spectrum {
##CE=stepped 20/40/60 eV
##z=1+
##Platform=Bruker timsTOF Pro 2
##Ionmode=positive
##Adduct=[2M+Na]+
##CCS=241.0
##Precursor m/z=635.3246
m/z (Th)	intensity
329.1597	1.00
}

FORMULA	C15H22N4O3
PRECURSOR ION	C30H44N8NaO6+
